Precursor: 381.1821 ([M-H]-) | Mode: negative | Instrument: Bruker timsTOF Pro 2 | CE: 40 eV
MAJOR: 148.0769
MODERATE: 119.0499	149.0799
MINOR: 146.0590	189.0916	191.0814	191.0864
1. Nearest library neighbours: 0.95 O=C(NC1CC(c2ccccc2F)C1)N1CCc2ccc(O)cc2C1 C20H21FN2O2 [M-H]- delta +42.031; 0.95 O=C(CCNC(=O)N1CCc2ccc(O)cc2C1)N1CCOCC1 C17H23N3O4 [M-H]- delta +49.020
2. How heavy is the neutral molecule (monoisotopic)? 382.1893
3. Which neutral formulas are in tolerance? C22H26N2O4 (+0.3 ppm), C16H32Cl2N4O2 (-2.2 ppm), C11H27F4N6O2P (+6.4 ppm), C14H28ClF5N4 (-7.6 ppm); 72 CHNOPSFCl formulas within 10 ppm
4. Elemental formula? C22H26N2O4
5. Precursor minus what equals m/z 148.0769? C13H15NO3
6. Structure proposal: CC(C)C(NC(=O)N1CCc2ccc(O)cc2C1)c1ccc2c(c1)OCCO2
